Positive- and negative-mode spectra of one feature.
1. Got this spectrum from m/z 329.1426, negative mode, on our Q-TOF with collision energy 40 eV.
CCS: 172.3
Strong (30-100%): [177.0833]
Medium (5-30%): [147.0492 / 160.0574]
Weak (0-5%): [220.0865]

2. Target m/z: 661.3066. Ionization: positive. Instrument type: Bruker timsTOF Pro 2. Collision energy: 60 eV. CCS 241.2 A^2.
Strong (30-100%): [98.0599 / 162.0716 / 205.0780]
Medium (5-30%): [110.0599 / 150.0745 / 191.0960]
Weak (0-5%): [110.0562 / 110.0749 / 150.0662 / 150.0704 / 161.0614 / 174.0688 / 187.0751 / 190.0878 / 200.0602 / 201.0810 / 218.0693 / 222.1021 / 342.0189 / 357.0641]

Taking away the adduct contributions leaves 330.1499 from 329.1426 as [M-H]-, 330.1497 from 661.3066 as [2M+H]+.
Q: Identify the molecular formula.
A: C17H19FN4O2
Q: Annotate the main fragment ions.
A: from the [2M+H]+ precursor, 162.0716 C10H9FN+, 110.0599 C6H8NO+, 98.0599 C5H8NO+
Q: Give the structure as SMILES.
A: Cc1noc(C)c1CNC(=O)NCCc1c[nH]c2cc(F)ccc12
